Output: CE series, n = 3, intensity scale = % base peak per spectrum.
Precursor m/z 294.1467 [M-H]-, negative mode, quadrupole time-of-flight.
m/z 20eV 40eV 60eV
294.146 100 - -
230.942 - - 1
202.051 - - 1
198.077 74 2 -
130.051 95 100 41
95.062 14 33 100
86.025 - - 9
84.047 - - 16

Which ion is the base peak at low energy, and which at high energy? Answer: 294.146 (C14H20N3O4-) and 95.062 (C5H7N2-), respectively.
Fragment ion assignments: 198.077 C9H12NO4-; 130.051 C5H8NO3-; 95.062 C5H7N2-; 84.047 C4H6NO-. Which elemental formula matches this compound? C14H21N3O4. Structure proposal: Cc1cc(C)n(C(C)CC(=O)N2CCOC(C(=O)O)C2)n1.
